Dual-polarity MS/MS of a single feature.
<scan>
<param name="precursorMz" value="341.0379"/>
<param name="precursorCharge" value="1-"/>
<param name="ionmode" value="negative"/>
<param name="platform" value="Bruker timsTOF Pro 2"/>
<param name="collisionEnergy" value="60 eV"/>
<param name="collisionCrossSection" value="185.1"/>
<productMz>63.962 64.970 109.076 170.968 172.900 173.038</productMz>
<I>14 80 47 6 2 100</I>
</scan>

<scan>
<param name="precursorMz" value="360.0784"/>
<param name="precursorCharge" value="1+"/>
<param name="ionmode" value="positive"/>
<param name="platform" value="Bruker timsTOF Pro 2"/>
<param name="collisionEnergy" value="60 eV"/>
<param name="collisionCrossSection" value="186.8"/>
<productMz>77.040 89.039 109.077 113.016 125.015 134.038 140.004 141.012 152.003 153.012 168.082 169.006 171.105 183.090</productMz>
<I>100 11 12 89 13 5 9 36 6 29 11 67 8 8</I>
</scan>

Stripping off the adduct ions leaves 342.0452 from 341.0379 as [M-H]-, 342.0446 from 360.0784 as [M+NH4]+.
1. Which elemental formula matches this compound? C14H15ClN2O4S
2. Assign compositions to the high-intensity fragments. from the [M-H]- precursor, 170.968 C7H4ClOS-, 109.076 C6H9N2-, 64.970 HO2S-, 63.962 O2S-
3. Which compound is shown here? 3-chloro-5-[(3-cyanopiperidin-1-yl)sulfonyl]-2-methylbenzoic acid
4. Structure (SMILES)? Cc1c(Cl)cc(S(=O)(=O)N2CCCC(C#N)C2)cc1C(=O)O
